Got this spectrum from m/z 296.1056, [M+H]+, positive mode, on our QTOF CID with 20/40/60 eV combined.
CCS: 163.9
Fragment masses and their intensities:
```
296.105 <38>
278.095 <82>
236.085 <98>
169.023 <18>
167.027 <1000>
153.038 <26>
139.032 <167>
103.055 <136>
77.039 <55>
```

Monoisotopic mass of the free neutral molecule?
295.0975
Any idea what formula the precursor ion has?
C15H19ClNO3+
Assign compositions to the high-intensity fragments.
167.027 C9H8ClO+, 139.032 C8H8Cl+, 103.055 C8H7+
Peak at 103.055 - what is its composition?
C8H7+
Single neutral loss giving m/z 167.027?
C6H11NO2
Key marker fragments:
77.039 = phenyl
Anyone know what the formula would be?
C15H18ClNO3
Number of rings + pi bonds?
7
Predicted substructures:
carboxylic acid, amide, benzene ring, pyrrolidine, aryl chloride
Report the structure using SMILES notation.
Cc1cc(Cl)c(C(=O)N2CCCC2CC(=O)O)cc1C
Best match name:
2-[1-(2-chloro-4,5-dimethylbenzoyl)pyrrolidin-2-yl]acetic acid
